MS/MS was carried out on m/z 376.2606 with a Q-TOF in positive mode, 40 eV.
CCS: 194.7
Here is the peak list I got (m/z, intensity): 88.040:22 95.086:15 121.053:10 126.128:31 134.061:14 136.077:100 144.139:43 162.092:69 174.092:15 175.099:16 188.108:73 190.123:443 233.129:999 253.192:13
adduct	[M+H]+
formula	C21H33N3O3
smiles	COc1ccccc1N1CCC(NC(=O)N(C)CC2CCCCC2O)CC1
name	1-[(2-hydroxycyclohexyl)methyl]-3-[1-(2-methoxyphenyl)piperidin-4-yl]-1-methylurea
